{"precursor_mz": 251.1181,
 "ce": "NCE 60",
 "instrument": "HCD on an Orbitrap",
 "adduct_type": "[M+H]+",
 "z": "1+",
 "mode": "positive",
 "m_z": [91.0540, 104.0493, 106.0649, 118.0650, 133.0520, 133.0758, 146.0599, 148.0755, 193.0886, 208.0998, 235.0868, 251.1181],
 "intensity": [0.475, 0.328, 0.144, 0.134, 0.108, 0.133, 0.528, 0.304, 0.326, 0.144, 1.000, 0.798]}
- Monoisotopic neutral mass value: 250.1106
- Base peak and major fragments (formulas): 235.0868 C15H11N2O+, 208.0998 C14H12N2+, 91.0540 C7H7+
- Composition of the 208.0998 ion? C14H12N2+
- Assigned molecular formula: C16H14N2O
- Degree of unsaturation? 11
- Propose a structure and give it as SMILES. Cn1c(Cc2ccccc2)nc(=O)c2ccccc21
- Name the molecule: Arborine
